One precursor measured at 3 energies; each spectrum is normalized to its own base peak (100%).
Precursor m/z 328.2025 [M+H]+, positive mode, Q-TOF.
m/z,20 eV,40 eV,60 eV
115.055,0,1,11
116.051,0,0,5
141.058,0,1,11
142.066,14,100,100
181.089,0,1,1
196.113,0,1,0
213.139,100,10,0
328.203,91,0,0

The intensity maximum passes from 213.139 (C14H17N2+) at low energy to 142.066 (C10H8N+) at high energy.
Formula	C19H25N3O2
Smiles	CC(C)C(NCc1cccc2cccnc12)C(=O)N1CCOCC1
